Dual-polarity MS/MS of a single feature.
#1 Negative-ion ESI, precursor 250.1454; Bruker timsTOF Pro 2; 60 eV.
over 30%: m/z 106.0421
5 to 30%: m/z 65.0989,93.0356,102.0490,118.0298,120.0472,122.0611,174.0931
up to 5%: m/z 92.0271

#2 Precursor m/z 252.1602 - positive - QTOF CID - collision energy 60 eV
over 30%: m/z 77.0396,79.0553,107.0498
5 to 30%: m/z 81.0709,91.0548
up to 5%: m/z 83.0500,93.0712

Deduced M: 251.1527 from 250.1454 as [M-H]-, 251.1529 from 252.1602 as [M+H]+.
- Neutral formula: C14H21NO3
- Peak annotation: from the [M-H]- precursor, 174.0931 C11H12NO-; 122.0611 C7H8NO-; 120.0472 C7H6NO-; 106.0421 C7H6O-; 93.0356 C6H5O-
- Which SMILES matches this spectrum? OCCC1(NCc2cccc(O)c2)CCOCC1
